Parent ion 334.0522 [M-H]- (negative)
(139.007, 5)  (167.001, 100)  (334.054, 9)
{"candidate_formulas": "C16H15Cl2N3O (+0.8 ppm), C11H14FN3O6S (+2.2 ppm), C9H14ClN7O3S (+8.2 ppm); 94 CHNOPSFCl formulas within 10 ppm", "formula": "C16H15Cl2N3O", "fragments": "167.001 C7H4ClN2O-; 139.007 C6H4ClN2-", "name": "5-chloro-N-[(5-chloropyridin-2-yl)methyl]-1,2,3,4-tetrahydroisoquinoline-2-carboxamide", "smiles": "C1c2cccc(Cl)c2CCN1C(=O)NCc1ccc(Cl)cn1", "instrument": "Bruker timsTOF Pro 2", "collision_energy": "20 eV", "ccs": "179.9"}
